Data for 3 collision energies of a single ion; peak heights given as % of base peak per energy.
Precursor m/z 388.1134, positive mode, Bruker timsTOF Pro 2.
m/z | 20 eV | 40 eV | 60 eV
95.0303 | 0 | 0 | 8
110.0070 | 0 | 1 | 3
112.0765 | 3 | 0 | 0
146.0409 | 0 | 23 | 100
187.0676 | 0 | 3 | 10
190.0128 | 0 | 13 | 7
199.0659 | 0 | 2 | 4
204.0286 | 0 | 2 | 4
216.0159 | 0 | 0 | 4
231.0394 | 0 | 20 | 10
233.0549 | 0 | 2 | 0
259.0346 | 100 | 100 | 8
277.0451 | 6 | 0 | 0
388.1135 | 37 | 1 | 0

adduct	[M+H]+
fragments	259.0346 C13H8FN2OS+; 231.0394 C12H8FN2S+
formula	C19H18FN3O3S
smiles	N(C)(C(=O)c1cc2c(C)nn(-c3ccc(F)cc3)c2s1)C1CC(C(=O)O)C1
